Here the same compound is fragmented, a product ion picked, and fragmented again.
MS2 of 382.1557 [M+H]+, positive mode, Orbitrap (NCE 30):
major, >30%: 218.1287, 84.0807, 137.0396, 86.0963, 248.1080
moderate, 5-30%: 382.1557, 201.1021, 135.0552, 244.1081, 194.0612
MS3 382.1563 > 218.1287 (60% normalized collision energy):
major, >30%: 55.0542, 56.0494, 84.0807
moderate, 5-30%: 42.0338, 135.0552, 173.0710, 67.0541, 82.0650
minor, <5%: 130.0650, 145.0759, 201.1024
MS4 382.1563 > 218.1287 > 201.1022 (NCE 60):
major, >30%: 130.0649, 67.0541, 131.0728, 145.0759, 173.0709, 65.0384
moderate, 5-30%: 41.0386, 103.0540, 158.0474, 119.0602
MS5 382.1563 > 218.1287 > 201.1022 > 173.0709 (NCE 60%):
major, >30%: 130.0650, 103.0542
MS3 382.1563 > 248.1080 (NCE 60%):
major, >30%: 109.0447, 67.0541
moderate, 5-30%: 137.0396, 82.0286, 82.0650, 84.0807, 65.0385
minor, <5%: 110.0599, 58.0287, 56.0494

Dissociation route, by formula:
C21H21FN3O3+ -(C9H5FO2)-> C12H16N3O+ -(H3N)-> C12H13N2O+ -(C2H4)-> C10H9N2O+
C21H21FN3O3+ -(C7H6N2O)-> C14H15FNO2+
FORMULA	C21H20FN3O3
SMILES	O=C(C1Cc2cc(F)ccc2O1)N1CCC(n2c(=O)[nH]c3ccccc32)CC1
